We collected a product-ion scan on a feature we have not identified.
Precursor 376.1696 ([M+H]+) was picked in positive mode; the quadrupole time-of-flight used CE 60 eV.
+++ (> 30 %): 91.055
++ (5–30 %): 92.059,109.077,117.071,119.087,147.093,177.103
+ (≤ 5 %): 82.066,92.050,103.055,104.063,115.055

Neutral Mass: 375.1617
Fragments: 177.103 C10H13N2O+, 119.087 C9H11+, 117.071 C9H9+, 109.077 C6H9N2+, 91.055 C7H7+
Diagnostic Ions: 91.055 = benzyl/tropylium
Formula: C19H25N3O3S
Rdbe: 9
Groups: sulfonamide; benzene ring
Smiles: C(C)Cc1ccc(S(=O)(=O)NC2(c3noc(C4CC4)n3)CCCC2)cc1
Name: N-[1-(5-cyclopropyl-1,2,4-oxadiazol-3-yl)cyclopentyl]-4-propylbenzene-1-sulfonamide
